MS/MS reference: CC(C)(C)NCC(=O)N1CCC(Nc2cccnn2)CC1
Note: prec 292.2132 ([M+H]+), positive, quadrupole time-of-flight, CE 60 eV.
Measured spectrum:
68.049 -- 6 <C4H6N+>
80.050 -- 4 <C5H6N+>
81.045 -- 4 <C4H5N2+>
82.065 -- 17 <C5H8N+>
84.081 -- 63 <C5H10N+>
96.056 -- 100 <C4H6N3+>
108.056 -- 21 <C5H6N3+>
123.091 -- 2 <C7H11N2+>
134.071 -- 10 <C7H8N3+>
136.051 -- 3
148.087 -- 5 <C8H10N3+>
162.102 -- 8 <C9H12N3+>
